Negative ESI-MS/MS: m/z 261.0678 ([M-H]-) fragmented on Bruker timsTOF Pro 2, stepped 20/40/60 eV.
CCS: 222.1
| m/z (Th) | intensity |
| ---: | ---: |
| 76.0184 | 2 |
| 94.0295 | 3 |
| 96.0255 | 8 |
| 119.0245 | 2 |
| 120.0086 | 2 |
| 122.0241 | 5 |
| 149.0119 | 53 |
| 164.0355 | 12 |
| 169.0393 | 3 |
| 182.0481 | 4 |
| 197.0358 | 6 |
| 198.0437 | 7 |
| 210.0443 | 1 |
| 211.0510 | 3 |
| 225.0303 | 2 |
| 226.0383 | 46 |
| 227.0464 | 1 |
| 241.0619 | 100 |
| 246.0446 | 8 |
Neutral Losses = CH3 (a methyl radical) to 246.0446, FH (hydrogen fluoride) to 241.0619
Formula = C13H11FN2O3
Rdbe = 9
Smiles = COc1ccc(O)c(NC(=O)c2ccncc2F)c1
